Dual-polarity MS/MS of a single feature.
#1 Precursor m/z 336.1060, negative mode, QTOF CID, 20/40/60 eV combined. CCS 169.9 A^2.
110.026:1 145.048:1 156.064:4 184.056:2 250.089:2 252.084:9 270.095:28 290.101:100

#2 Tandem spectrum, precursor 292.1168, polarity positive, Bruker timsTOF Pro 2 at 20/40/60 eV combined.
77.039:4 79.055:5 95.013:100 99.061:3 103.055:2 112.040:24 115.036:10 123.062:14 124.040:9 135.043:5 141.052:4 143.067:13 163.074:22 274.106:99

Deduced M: 291.1078 from 336.1060 as [M+HCOO]-; 291.1095 from 292.1168 as [M+H]+.
Question: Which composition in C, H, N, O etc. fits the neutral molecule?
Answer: C13H16F3NO3
Question: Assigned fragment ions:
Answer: from the [M+HCOO]- precursor, 290.101 C13H15F3NO3-, 270.095 C13H14F2NO3-, 252.084 C13H12F2NO2-, 156.064 C5H9F3NO-
Question: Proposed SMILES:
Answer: FC(F)(F)C1CCCC(O)(CNC(=O)c2ccco2)C1
